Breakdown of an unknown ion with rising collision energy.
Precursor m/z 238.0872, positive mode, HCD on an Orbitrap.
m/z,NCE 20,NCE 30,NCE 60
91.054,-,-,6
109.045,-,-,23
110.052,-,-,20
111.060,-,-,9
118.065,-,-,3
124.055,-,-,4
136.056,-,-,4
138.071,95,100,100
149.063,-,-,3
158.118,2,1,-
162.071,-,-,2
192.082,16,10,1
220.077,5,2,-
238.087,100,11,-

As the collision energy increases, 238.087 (C12H13FNO3+) gives way to 138.071 (C8H9FN+) as the dominant ion.
{"adduct": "[M+H]+", "formula": "C12H12FNO3", "smiles": "Cc1ccc(N2CC(C(=O)O)CC2=O)cc1F"}
